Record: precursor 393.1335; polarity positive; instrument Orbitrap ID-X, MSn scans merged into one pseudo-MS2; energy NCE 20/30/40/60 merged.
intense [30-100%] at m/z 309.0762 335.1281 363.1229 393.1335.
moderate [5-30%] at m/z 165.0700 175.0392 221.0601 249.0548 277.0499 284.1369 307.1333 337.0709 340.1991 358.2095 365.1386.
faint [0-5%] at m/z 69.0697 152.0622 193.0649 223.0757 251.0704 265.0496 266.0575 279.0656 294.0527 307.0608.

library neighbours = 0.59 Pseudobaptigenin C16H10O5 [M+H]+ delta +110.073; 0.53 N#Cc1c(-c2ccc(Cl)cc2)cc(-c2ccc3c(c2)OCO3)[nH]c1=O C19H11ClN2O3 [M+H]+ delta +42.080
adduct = [M+H-H2O]+
neutral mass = 410.1366
formula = C23H22O7
rdbe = 13
class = Rotenoids
np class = Shikimates and Phenylpropanoids; Isoflavonoids
smiles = COc1ccc2c(c1CC=C(C)C)OC1COc3cc4c(cc3C1(O)C2=O)OCO4
name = Usararotenoid C
reported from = Millettia usaramensis
